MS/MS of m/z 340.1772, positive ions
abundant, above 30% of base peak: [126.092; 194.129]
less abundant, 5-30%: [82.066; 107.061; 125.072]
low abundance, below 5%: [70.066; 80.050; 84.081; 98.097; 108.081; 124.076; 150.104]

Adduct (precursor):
[M+H]+
Possible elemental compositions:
C18H21N5O2 (+1.2 ppm), C18H29NOS2 (+2.6 ppm), C17H25NO6 (+5.1 ppm), C15H25N5O2S (-8.8 ppm); 33 CHNOPSFCl formulas within 10 ppm
Neutral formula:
C18H21N5O2
Annotated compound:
4-[1-(3-phenyl-1,2,4-oxadiazol-5-yl)ethyl]-2-[(1H-pyrazol-1-yl)methyl]morpholine
Output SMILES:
CC(c1nc(-c2ccccc2)no1)N1CCOC(Cn2cccn2)C1
Which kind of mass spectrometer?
Bruker timsTOF Pro 2
Collision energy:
40 eV
CCS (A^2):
179.8
